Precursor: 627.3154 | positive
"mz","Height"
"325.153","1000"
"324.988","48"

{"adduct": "[2M+Na]+", "formula": "C17H22N2O3", "precursor_ion": "C34H44N4NaO6+", "instrument": "Bruker timsTOF Pro 2", "collision_energy": "60 eV", "ccs": "242.7"}
